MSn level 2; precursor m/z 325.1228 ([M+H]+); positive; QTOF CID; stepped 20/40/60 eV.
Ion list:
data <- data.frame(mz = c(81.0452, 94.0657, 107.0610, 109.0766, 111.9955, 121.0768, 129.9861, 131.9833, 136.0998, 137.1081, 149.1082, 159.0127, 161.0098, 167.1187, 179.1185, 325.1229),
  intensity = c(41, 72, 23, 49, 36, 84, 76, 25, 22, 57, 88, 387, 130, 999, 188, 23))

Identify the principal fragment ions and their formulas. 179.1185 C10H15N2O+, 167.1187 C9H15N2O+, 159.0127 C6H5ClFN2+, 129.9861 C5H2ClFN+, 94.0657 C6H8N+, 81.0452 C4H5N2+
Ion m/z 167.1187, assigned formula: C9H15N2O+
Which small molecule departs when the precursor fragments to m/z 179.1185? C5H4ClFN2
Suggest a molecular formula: C15H18ClFN4O
Structural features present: aniline nitrogen, pyridine, pyrazole, aryl fluoride, aryl chloride
Can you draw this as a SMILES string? CCn1cc(C2OCCC2CNc2ncc(Cl)cc2F)cn1
